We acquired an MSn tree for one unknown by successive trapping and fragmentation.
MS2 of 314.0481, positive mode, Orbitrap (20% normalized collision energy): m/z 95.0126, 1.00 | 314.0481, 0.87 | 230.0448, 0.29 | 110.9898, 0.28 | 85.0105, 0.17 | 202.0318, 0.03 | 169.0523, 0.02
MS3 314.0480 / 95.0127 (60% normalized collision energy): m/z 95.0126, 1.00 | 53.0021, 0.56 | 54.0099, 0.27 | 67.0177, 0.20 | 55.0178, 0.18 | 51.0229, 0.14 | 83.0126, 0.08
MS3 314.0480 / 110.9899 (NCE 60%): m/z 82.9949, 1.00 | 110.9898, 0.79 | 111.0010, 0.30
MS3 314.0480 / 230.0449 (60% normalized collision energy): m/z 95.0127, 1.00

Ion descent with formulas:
C16H12NO4S+, minus C11H9NO2S gives C5H3O2+
C16H12NO4S+, minus C11H9NO3 gives C5H3OS+
C16H12NO4S+, minus C4H4S gives C12H8NO4+
Question: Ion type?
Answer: [M+H]+
Question: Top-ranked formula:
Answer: C16H11NO4S
Question: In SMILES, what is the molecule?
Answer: O=C(Oc1cccc(NC(=O)c2cccs2)c1)c1ccco1
